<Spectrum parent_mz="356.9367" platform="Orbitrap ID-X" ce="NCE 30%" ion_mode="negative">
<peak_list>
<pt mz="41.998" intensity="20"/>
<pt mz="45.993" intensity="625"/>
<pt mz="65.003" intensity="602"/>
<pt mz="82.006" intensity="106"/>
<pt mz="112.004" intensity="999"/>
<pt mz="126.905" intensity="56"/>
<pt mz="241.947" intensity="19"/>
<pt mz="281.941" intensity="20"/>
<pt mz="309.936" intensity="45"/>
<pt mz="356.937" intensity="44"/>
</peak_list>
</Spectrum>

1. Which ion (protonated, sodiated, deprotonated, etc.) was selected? [M-H]-
2. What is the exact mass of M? 357.9451
3. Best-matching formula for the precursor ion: C11H6IN2O4-
4. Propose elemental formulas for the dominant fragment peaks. 309.936 C11H5INO2-, 126.905 I-, 112.004 C4H2NO3-, 82.006 C4H2O2-, 65.003 C4HO-, 45.993 NO2-
5. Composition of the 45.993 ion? NO2-
6. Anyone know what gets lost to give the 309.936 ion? HNO2
7. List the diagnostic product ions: 126.905 = iodide; 41.998 = cyanate
8. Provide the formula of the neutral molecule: C11H7IN2O4
9. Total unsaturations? 9
10. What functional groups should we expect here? amide, nitro, benzene ring, furan
11. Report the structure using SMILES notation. O=C(Nc1ccc(I)cc1)c1ccc([N+](=O)[O-])o1
